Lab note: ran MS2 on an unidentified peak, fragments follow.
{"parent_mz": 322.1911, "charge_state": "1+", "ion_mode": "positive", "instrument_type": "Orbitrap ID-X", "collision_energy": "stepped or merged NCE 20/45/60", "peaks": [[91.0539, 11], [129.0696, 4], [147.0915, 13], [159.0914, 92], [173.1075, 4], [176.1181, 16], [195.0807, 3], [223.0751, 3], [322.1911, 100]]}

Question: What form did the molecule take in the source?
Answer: [M+H]+
Question: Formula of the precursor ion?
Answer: C20H24N3O+
Question: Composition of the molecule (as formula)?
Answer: C20H23N3O
Question: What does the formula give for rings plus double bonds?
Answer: 11
Question: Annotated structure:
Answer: Cc1cccn2cc(CCNC(=O)CCCc3ccccc3)nc12
